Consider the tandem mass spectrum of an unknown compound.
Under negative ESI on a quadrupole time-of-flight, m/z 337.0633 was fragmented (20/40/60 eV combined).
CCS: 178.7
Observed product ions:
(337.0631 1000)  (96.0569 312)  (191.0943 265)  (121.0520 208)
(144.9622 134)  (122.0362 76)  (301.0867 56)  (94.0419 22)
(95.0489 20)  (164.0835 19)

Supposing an [M-H]- ion, M works out to 337.0633 + 1.0073 = 338.0706 Da.
10 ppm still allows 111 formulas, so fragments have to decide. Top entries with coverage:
C10H13ClF2N6O3 0.0 ppm, 98%
C9H13F2N6O4P +0.5 ppm, 95%
C15H16Cl2N4O +1.4 ppm, 98%
C14H16ClN4O2P +1.9 ppm, 100%
Result: C15H16Cl2N4O (+1.4 ppm, RDBE 9). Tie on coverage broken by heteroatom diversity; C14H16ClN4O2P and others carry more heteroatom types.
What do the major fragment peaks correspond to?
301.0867 C15H14ClN4O-, loss of hydrogen chloride (ClH)
191.0943 C9H11N4O-, loss of C6H4Cl2
144.9622 C6H3Cl2-, loss of C9H12N4O
122.0362 C5H4N3O-, loss of C10H11Cl2N
121.0520 C5H5N4-, loss of C10H10Cl2O
96.0569 C4H6N3-, loss of C11H9Cl2NO
Candidate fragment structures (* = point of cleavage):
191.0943 *C(NC(=O)Cc1nc(C)n[nH]1)C1CC1
144.9622 *c1c(Cl)cccc1Cl
122.0362 *C(=O)Cc1nc(C)n[nH]1
96.0569 *Cc1nc(C)n[nH]1
Solution: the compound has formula C15H16Cl2N4O and SMILES N(C(=O)Cc1nc(C)n[nH]1)C(c1c(Cl)cccc1Cl)C1CC1.
